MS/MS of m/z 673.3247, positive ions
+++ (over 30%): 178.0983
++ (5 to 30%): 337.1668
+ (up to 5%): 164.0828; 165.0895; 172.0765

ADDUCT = [2M+H]+
NEUTRAL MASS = 336.1586
FORMULA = C19H20N4O2
SMILES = C1Cc2nn(C)c(=O)cc2CN1Cc1cc(-c2ccc(C)cc2)no1
NAME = 2-methyl-6-{[3-(4-methylphenyl)-1,2-oxazol-5-yl]methyl}-2H,3H,5H,6H,7H,8H-pyrido[4,3-c]pyridazin-3-one
INSTRUMENT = Bruker timsTOF Pro 2
COLLISION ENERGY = 60 eV
CCS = 250.6
